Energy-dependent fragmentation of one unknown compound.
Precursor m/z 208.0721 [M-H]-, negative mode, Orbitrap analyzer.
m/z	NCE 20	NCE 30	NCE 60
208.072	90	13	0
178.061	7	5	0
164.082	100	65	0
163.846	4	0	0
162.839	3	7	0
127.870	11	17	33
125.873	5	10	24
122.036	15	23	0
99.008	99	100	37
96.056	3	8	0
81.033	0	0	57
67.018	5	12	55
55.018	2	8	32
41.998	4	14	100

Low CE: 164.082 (C8H10N3O-) most intense. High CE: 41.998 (CNO-) most intense.
FRAGMENTS: 164.082 C8H10N3O-, 122.036 C5H4N3O-, 99.008 C4H3O3-, 81.033 C3H3N3-, 67.018 C4H3O-, 55.018 C3H3O-, 41.998 CNO-
FORMULA: C9H11N3O3
SMILES: O=C1CC(C(=O)O)CN1c1ccn(C)n1
